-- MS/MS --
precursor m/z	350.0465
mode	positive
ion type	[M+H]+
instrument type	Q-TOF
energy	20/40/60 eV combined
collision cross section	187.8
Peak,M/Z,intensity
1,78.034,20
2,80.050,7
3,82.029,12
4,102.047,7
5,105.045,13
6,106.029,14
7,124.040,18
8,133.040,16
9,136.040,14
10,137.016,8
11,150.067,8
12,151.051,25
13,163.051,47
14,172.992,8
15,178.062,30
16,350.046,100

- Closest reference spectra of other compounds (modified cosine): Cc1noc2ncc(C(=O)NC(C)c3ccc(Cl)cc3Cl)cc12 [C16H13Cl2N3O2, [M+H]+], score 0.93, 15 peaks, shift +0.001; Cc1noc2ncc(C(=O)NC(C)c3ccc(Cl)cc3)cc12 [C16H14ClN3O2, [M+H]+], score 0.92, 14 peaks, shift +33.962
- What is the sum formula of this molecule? C16H13Cl2N3O2
- What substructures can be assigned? amide; benzene ring; pyridine; aryl chloride
- Can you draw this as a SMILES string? CC(NC(=O)c1cnc2onc(C)c2c1)c1ccc(Cl)c(Cl)c1
